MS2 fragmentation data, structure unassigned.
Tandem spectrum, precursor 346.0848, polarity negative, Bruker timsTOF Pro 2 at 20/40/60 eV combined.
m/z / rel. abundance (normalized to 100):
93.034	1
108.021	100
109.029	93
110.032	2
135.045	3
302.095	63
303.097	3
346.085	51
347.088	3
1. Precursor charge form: [M-H]-
2. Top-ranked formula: C18H18ClNO4
3. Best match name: 3-chloro-2-({[(2,3-dihydro-1,4-benzodioxin-2-yl)methyl](methyl)amino}methyl)benzoic acid
4. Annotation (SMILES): CN(Cc1c(Cl)cccc1C(=O)O)CC1COc2ccccc2O1
